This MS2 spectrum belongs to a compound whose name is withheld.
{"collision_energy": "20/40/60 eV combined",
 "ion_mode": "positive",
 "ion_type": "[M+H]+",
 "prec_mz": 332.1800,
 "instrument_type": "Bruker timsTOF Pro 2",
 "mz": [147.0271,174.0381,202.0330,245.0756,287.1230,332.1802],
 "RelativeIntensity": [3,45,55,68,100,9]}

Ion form [M+H]+; neutral M computed as 332.1800 - 1.0073 = 331.1727.
Formula: C18H25N3OS, +2.7 ppm, RDBE 8 (one of 35 candidates at 10 ppm).
Assign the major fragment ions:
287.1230 C16H19N2OS+, loss of dimethylamine or ethylamine (C2H7N)
245.0756 C13H13N2OS+, loss of C5H13N
202.0330 C11H8NOS+, loss of C7H18N2
174.0381 C10H8NS+, loss of C8H18N2O
Best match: Cc1csc(-c2ccc(C(=O)N(CCN(C)C)C(C)C)cc2)n1 [C18H25N3OS]
